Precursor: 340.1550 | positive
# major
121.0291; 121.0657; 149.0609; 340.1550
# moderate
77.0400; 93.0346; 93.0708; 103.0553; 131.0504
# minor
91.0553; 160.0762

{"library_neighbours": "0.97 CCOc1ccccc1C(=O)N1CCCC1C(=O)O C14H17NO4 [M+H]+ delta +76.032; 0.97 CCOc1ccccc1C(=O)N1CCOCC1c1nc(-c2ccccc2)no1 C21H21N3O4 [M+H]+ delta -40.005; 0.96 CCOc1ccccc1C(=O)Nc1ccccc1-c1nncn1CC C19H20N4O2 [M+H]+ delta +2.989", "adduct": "[M+H]+", "candidate_formulas": "C20H21NO4 (+2.0 ppm), C18H26FNS2 (-4.0 ppm), C20H22ClN3 (-7.4 ppm), C17H25NO4S (-8.0 ppm); 46 CHNOPSFCl formulas within 10 ppm", "formula": "C20H21NO4", "precursor_ion": "C20H22NO4+", "smiles": "CCOc1ccccc1C(=O)N1CCCc2c(C(=O)OC)cccc21", "instrument": "Bruker timsTOF Pro 2", "collision_energy": "stepped 20/40/60 eV", "ccs": "179.3"}
